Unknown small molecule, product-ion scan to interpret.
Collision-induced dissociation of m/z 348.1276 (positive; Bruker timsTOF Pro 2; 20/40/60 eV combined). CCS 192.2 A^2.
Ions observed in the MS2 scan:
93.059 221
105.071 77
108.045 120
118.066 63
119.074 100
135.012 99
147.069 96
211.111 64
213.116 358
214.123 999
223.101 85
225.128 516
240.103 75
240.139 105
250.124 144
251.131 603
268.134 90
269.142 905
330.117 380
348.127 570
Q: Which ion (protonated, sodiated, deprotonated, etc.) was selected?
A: [M+H]+
Q: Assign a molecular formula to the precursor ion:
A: C18H22NO4S+
Q: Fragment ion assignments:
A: 330.117 C18H20NO3S+, 269.142 C17H19NO2+, 250.124 C17H16NO+, 240.139 C16H18NO+, 214.123 C14H16NO+, 135.012 C4H7O3S+, 119.074 C8H9N+, 108.045 C6H6NO+
Q: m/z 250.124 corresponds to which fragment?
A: C17H16NO+
Q: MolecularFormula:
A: C18H21NO4S
Q: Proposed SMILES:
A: c1c(C)cc(C)cc1Oc1ccc(NC(=O)C(C)S(C)(=O)=O)cc1
